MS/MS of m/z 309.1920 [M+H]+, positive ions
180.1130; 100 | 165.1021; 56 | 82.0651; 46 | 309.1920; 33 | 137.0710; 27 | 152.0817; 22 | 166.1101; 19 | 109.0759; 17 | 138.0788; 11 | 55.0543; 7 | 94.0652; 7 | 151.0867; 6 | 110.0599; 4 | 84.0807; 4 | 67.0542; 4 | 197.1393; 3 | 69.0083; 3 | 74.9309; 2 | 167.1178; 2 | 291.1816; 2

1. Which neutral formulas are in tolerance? C13H26F2N4S (+0.3 ppm), C15H24N4O3 (-0.4 ppm), C15H32O2S2 (+1.1 ppm), C9H25N8O2P (+3.0 ppm), C14H28O7 (+4.0 ppm); 7 CHNOPSFCl formulas within 5 ppm
2. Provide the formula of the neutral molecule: C15H24N4O3
3. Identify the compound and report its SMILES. o1c(C2CCOCC2)nnc1C1CCCCN1C(=O)NCC
4. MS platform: Orbitrap ID-X
5. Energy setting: merged NCE 20/30/60
